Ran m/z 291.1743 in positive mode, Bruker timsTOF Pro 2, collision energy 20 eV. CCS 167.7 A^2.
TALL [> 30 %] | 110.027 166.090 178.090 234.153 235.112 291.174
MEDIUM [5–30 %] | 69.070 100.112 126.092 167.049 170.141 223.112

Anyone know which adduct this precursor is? [M+H]+
Monoisotopic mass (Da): 290.1664
Top-ranked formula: C13H26N2O3S
Observed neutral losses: C4H8 (butene) to 235.112
Calculate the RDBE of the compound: 2
Inferred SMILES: C(CS(=O)(=O)C(C)(C)C)NC(=O)N(C)C(C)C1CC1
So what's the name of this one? 1-(1-cyclopropylethyl)-1-methyl-3-[2-(2-methylpropane-2-sulfonyl)ethyl]urea
